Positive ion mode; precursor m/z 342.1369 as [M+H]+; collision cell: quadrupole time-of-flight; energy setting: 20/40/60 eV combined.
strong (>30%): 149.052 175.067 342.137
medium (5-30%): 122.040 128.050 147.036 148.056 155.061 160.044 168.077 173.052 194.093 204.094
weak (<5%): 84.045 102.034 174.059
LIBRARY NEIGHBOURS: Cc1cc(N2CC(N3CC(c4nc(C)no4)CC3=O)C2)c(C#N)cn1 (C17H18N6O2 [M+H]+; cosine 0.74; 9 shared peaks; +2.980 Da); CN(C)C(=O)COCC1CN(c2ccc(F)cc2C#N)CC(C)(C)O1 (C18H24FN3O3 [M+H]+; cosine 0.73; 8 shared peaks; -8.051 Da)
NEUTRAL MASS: 341.1288
FORMULA: C17H16FN5O2
FRAGMENTS: 175.067 C10H8FN2+; 160.044 C9H5FN2+; 149.052 C8H6FN2+; 148.056 C9H7FN+; 147.036 C8H4FN2+
SMILES: Cc1noc(C2CC(=O)N(C3CN(c4cccc(F)c4C#N)C3)C2)n1
